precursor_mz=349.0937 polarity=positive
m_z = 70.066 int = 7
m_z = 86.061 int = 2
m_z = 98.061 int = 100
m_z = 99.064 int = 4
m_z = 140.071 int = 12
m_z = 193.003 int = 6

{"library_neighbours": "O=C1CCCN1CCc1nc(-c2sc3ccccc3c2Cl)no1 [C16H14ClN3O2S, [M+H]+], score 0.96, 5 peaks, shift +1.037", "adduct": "[M+H]+", "candidate_formulas": "C14H19F2N2O2PS (-2.5 ppm), C15H16ClF3N2O2 (+3.4 ppm), C14H18ClFN2O5 (-6.9 ppm); 107 CHNOPSFCl formulas within 10 ppm", "formula": "C15H16ClF3N2O2", "fragments": "193.003 C8H5ClF3+; 140.071 C7H10NO2+; 98.061 C5H8NO+; 70.066 C4H8N+", "diagnostic_ions": "70.066 = pyrrolinium (proline/pyrrolidine immonium)", "smiles": "O=C(CCN1CCCC1=O)NC(c1ccc(Cl)cc1)C(F)(F)F", "instrument": "Bruker timsTOF Pro 2", "collision_energy": "40 eV", "ccs": "180.8"}
